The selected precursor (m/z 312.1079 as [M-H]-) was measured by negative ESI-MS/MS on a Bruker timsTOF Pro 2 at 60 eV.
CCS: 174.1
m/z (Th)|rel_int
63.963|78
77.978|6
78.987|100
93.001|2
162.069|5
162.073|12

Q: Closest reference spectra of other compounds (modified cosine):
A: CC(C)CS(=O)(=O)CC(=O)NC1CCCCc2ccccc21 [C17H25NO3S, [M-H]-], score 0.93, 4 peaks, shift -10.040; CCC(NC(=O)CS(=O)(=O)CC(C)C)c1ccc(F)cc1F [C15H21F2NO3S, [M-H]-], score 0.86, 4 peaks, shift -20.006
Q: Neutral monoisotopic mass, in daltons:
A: 313.1148
Q: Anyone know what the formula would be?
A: C15H20FNO3S
Q: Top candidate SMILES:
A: CCCS(=O)(=O)CC(=O)NCC1(c2cccc(F)c2)CC1
